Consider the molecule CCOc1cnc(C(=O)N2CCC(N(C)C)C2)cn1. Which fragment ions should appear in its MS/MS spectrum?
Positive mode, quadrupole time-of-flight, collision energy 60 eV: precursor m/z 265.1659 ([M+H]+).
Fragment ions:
m/z 68.015, 3 C3H2NO+; 71.062, 3; 81.045, 6 C4H5N2+; 82.066, 3 C5H8N+; 86.085, 12 C4H10N2+; 94.041, 2 C4H4N3+; 95.025, 100 C4H3N2O+; 95.061, 3 C5H7N2+; 98.097, 3 C6H12N+; 122.035, 2 C5H4N3O+; 123.020, 8 C5H3N2O2+; 123.056, 21 C6H7N2O+
